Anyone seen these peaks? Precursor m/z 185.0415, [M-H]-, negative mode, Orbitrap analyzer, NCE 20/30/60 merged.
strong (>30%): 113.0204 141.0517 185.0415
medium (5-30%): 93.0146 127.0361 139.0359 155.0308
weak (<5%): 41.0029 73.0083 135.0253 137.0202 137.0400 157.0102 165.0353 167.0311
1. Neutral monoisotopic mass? 186.0492
2. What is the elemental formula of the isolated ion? C9H7F2O2-
3. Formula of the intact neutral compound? C9H8F2O2
4. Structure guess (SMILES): O=C(O)CCc1ccc(F)c(F)c1
5. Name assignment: 3,4-Difluorohydrocinnamic acid
